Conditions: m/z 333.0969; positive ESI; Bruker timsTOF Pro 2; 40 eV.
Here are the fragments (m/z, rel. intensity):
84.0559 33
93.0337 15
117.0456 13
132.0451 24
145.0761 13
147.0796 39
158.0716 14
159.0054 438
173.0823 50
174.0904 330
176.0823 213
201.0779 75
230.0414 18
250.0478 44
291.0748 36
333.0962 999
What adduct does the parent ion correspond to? [M+H]+. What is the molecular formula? C16H11F3N4O. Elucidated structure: Cc1nncn1-c1cccc(NC(=O)c2cc(F)c(F)cc2F)c1.
